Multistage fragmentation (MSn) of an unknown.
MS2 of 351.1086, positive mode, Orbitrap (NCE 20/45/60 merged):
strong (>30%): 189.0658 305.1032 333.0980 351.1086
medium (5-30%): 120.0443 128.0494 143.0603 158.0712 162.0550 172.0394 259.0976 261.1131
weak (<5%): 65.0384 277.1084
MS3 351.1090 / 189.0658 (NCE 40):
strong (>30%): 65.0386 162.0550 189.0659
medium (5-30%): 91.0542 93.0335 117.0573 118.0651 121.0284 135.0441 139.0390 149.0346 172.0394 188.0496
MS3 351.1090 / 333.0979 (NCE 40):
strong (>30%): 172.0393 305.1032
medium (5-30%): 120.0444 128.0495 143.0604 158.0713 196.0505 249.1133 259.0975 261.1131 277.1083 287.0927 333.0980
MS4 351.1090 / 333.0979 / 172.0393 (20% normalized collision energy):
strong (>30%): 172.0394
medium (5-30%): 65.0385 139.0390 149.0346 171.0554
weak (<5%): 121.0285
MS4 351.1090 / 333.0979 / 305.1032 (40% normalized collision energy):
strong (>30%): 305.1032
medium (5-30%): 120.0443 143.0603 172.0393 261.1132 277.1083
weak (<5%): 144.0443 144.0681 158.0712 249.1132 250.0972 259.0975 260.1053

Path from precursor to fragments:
C18H15N4O4+, minus H2O gives C18H13N4O3+, minus CO gives C17H13N4O2+
1. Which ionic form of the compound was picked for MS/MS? [M+H]+
2. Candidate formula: C18H14N4O4
3. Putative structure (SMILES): O=C(O)c1ccc(Nc2ccnc(Nc3cccc(C(=O)O)c3)n2)cc1
